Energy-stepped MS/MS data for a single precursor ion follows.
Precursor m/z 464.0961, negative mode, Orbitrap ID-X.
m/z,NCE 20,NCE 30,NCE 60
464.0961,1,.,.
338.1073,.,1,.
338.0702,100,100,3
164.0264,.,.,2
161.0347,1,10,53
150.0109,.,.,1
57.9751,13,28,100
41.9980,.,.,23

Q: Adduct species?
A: [M-H]-
Q: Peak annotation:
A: 338.0702 C18H13ClN3O2-, 41.9980 CNO-
Q: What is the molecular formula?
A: C23H20ClN5O2S
Q: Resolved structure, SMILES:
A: O=C(NCCc1c[nH]c2ccc(Cl)cc12)c1cccc(NC(=O)c2nnc(C3CC3)s2)c1
Q: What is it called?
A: N-(3-{[2-(5-CHLORO-1H-INDOL-3-YL)ETHYL]CARBAMOYL}PHENYL)-5-CYCLOPROPYL-1,3,4-THIADIAZOLE-2-CARBOXAMIDE
